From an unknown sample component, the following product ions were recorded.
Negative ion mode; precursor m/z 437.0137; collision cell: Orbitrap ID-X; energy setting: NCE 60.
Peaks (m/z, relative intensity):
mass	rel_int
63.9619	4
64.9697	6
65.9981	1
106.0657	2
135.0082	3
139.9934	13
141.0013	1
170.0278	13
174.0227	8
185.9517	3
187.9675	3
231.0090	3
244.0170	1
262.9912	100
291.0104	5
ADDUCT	[M-H]-
FORMULA	C19H16Cl2N2O4S
GROUPS	amide; sulfonamide; benzene ring; furan; aryl chloride
SMILES	c1cc(S(=O)(=O)N(C)Cc2ccco2)ccc1C(=O)Nc1cc(Cl)ccc1Cl
